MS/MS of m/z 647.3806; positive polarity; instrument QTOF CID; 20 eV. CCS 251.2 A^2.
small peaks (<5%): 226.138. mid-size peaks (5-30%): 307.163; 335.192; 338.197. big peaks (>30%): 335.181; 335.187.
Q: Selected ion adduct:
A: [2M+Na]+
Q: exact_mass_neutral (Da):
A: 312.1950
Q: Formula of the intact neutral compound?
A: C18H24N4O
